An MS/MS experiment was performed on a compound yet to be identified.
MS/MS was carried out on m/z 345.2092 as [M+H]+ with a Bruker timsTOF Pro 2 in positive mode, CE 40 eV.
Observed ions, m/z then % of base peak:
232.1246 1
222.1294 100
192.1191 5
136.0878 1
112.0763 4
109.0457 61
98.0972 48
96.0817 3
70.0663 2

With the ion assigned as [M+H]+, the free molecule has mass 345.2092 - 1.0073 = 344.2019.
Mass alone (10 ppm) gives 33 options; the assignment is C19H25FN4O, error +2.0 ppm, RDBE 9.
Proposed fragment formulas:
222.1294 C13H17FNO+, loss of C6H9N3
192.1191 C12H15FN+, loss of C7H11N3O
112.0763 C6H10NO+, loss of C13H16FN3
109.0457 C7H6F+, loss of C12H20N4O; fluorobenzyl
98.0972 C6H12N+, loss of C13H14FN3O
These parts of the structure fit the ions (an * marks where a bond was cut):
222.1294 *CN1CCCC(OCc2ccccc2F)C1
109.0457 *Cc1ccccc1F
98.0972 *CN1CCCC(*)C1
Verdict: C1CCc2nnc(CN3CCCC(OCc4ccccc4F)C3)n2C1 (formula C19H25FN4O).
Note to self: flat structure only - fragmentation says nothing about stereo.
